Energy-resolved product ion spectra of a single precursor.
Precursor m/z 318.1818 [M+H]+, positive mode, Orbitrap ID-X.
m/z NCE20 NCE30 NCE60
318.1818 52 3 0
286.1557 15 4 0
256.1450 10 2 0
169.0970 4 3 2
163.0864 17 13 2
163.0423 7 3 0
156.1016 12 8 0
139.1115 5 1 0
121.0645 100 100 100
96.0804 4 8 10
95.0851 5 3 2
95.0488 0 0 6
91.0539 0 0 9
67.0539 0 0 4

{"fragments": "286.1557 C16H20N3O2+; 256.1450 C15H18N3O+; 163.0864 C9H11N2O+; 121.0645 C8H9O+; 96.0804 C6H10N+", "formula": "C17H23N3O3", "smiles": "COCC1(c2nc(Cc3ccc(OC)cc3)no2)CCNCC1"}
